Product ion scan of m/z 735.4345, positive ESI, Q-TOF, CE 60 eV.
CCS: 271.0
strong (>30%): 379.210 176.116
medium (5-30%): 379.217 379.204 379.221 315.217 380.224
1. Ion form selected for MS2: [2M+Na]+
2. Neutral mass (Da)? 356.2212
3. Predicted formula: C20H28N4O2
4. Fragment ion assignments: 379.210 C20H28N4NaO2+; 315.217 C18H27N4O+
5. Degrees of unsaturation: 9
6. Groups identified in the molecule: amide, benzene ring, imidazole
7. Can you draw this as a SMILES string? CC(=O)NC1(C(=O)NCCCc2nc3ccccc3[nH]2)CCC(C)CC1
